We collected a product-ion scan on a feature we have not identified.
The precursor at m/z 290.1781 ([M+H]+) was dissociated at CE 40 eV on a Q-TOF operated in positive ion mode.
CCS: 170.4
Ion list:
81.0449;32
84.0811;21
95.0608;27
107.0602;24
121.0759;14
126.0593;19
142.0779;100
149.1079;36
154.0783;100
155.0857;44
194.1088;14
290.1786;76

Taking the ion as [M+H]+, the neutral mass is 290.1781 - 1.0073 = 289.1708 Da.
Candidates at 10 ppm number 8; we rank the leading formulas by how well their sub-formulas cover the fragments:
C15H20FN5 +1.9 ppm, 100%
C12H21F2N5O -2.1 ppm, 87%
C12H24FN5S -9.8 ppm, 87%
Formula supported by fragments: C15H20FN5, +1.9 ppm, RDBE 8.
How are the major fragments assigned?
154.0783 C7H9FN3+, loss of C8H12N2
149.1079 C9H13N2+, loss of C6H8FN3
142.0779 C6H9FN3+, loss of C9H12N2
107.0602 C6H7N2+, loss of C9H14FN3
95.0608 C5H7N2+, loss of C10H14FN3
84.0811 C5H10N+, loss of C10H11FN4; tetrahydropyridinium (piperidine type)
81.0449 C4H5N2+, loss of C11H16FN3
Bond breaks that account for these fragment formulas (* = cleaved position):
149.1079 *CCC(CC*)Cc1ccn[nH]1
142.0779 *N(*)c1nc(C)nc(C)c1F
95.0608 *C(*)Cc1ccn[nH]1
84.0811 *C1CCN(*)CC1
The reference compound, Cc1nc(C)c(F)c(N2CCC(Cc3ccn[nH]3)CC2)n1, has the formula C15H20FN5.
